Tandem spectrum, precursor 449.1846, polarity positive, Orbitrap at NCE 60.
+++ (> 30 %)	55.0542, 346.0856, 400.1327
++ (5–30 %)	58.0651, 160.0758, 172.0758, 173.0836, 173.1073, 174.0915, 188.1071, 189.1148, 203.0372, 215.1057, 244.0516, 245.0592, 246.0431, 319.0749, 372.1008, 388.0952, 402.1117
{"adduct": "[M+H]+", "formula": "C24H25ClN6O", "fragments": "400.1327 C23H19ClN5+, 372.1008 C21H15ClN5+, 346.0856 C19H13ClN5+, 319.0749 C18H12ClN4+, 245.0592 C12H10ClN4+, 188.1071 C12H14NO+, 174.0915 C11H12NO+, 55.0542 C4H7+", "smiles": "c1cc(N2CCC(N)CC2)cc(OC)c1Nc1ncc(Cl)c(-c2c[nH]c3ccccc23)n1"}
